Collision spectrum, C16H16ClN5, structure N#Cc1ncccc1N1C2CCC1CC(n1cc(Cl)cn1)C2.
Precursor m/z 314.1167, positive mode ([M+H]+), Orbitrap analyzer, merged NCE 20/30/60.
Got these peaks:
low	65.0382; 91.0539; 95.0488; 105.0444; 120.0555; 130.0399; 170.0714; 183.0792; 195.0919; 196.0871
mid	93.0698; 132.0555; 146.0712
high	67.0539; 212.1183; 314.1168
